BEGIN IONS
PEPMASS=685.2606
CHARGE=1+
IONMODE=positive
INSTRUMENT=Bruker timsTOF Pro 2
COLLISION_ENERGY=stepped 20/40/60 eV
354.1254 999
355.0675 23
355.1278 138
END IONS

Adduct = [2M+Na]+
Neutral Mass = 331.1354
Formula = C17H21N3O2S
